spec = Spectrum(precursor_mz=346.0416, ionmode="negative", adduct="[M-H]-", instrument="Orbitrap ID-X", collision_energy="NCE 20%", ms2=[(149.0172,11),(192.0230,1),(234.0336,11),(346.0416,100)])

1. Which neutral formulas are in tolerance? C16H14ClN3O2S (-1.9 ppm), C9H11ClFN9OS (+2.6 ppm), C17H9N5O2S (+3.4 ppm); 53 CHNOPSFCl formulas within 5 ppm
2. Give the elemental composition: C16H14ClN3O2S
3. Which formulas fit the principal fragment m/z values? 234.0336 C10H8N3O2S-, 149.0172 C7H5N2S-
4. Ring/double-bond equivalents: 11
5. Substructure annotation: amide; alcohol; benzene ring; thiophene; pyrazole; aryl chloride
6. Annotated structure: [nH]1ncc(C(=O)NCC(O)c2cccc(Cl)c2)c1-c1ccsc1
